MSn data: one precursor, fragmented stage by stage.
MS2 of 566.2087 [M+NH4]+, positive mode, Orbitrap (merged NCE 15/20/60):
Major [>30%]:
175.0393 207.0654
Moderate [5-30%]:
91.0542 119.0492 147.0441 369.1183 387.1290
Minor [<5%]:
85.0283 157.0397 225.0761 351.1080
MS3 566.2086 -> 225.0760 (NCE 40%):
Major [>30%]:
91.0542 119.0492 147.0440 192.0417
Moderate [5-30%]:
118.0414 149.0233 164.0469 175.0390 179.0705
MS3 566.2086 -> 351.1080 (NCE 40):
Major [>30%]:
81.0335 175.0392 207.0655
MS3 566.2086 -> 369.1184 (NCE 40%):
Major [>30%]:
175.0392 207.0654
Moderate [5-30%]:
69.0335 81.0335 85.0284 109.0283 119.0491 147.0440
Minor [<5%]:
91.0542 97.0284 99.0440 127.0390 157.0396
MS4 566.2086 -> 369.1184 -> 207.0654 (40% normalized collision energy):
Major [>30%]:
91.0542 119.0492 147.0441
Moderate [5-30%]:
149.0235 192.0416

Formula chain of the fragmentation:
C23H36NO15+ -(C12H23NO10)-> C11H13O5+
C23H36NO15+ -(C6H17NO7)-> C17H19O8+
C23H36NO15+ -(C6H15NO6)-> C17H21O9+ -(C6H10O5)-> C11H11O4+
Molecular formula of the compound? C23H32O15
Assigned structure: COc1cc(C=CC(=O)OCC2OC(OC3(CO)OC(CO)C(O)C3O)C(O)C(O)C2O)cc(OC)c1O
Proper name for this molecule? Sibiricose A1
